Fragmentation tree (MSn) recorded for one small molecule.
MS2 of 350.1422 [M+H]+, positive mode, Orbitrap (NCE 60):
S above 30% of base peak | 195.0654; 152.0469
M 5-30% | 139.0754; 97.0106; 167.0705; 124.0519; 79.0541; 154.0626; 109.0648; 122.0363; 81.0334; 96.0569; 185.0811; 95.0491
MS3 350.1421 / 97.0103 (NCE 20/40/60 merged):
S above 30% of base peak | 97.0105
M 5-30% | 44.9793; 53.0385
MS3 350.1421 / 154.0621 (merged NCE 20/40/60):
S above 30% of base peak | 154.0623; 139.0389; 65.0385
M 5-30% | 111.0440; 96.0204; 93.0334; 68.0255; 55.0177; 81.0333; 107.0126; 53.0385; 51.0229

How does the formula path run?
C18H24NO4S+, minus C10H14NOS gives C8H10O3+
Give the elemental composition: C18H23NO4S
Output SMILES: COc1cc(C(=O)NCC(C)(C)c2ccsc2)cc(OC)c1OC
